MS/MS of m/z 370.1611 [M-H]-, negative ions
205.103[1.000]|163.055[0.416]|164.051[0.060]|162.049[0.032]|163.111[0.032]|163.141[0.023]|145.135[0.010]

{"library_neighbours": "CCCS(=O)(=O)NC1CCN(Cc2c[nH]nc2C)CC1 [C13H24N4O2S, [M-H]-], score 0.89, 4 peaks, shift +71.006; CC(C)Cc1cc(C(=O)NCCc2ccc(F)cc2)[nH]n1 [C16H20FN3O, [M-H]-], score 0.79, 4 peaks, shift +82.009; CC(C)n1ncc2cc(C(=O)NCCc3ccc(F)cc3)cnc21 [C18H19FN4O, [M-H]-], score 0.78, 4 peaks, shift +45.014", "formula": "C17H26FN3O3S", "smiles": "CCCS(=O)(=O)NC1CCN(C(=O)NCc2ccc(C)c(F)c2)CC1", "instrument": "Bruker timsTOF Pro 2", "collision_energy": "20/40/60 eV combined", "ccs": "199.6"}
